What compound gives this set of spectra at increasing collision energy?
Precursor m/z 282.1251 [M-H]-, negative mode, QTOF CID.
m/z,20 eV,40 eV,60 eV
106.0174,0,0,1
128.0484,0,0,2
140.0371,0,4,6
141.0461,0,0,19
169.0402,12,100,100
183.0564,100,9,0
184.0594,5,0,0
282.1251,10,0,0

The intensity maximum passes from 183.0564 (C11H7N2O-) at low energy to 169.0402 (C10H5N2O-) at high energy.
fragments: 183.0564 C11H7N2O-; 169.0402 C10H5N2O-; 141.0461 C9H5N2-
formula: C16H17N3O2
smiles: CC(C)CNC(=O)Cn1cc(C#N)c2ccccc2c1=O
